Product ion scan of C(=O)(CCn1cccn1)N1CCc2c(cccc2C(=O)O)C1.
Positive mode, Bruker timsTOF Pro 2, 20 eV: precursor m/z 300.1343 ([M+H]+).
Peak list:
123.056:100 178.087:2 214.087:7 232.097:93 300.135:14
Collision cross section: 172.1
